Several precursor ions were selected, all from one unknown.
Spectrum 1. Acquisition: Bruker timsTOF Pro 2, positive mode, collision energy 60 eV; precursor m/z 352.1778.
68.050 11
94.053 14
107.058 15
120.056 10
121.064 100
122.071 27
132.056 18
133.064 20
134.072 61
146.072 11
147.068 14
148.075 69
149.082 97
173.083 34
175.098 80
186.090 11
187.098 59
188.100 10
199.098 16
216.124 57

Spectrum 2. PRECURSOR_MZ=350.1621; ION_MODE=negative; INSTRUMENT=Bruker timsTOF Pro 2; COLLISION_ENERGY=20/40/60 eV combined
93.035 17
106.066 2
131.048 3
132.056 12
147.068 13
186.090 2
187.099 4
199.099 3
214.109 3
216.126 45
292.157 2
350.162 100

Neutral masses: 351.1705 from 352.1778 as [M+H]+; 351.1694 from 350.1621 as [M-H]-.
Q: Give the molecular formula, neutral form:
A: C19H21N5O2
Q: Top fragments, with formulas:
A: from the [M+H]+ precursor, 187.098 C10H11N4+, 175.098 C9H11N4+, 149.082 C7H9N4+, 148.075 C9H10NO+, 134.072 C7H8N3+
Q: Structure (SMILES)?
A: c1c(C)nc2ccc(NC3CCN(C(=O)COc4ccccc4)C3)nn12
